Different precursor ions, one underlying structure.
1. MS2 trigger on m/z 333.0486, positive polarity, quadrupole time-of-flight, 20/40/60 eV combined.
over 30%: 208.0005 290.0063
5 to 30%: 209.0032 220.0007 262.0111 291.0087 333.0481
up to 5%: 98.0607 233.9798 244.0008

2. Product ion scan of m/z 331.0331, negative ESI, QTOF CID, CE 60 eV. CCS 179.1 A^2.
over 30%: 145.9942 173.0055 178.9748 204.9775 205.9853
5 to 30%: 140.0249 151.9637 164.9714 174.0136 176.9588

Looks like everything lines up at 332.0413 from 333.0486 as [M+H]+, 332.0404 from 331.0331 as [M-H]- neutral.
{"formula": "C14H12N4O2S2", "fragments": "from the [M-H]- precursor, 205.9853 C8H4N3S2-", "smiles": "CN1CC(C(=O)Nc2nc3ccc4scnc4c3s2)CC1=O"}
